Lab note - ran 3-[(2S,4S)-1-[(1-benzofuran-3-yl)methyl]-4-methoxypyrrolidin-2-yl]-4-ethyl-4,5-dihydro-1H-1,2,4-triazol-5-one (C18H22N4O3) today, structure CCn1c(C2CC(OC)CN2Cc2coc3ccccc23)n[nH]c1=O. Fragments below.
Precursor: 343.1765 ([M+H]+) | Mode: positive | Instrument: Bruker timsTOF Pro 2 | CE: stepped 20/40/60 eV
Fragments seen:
│ # │ ProductMz │ intensity [%] │
│ 1 │ 77.039 │ 5 │
│ 2 │ 103.055 │ 11 │
│ 3 │ 131.050 │ 100 │
│ 4 │ 230.118 │ 28 │
│ 5 │ 343.178 │ 6 │
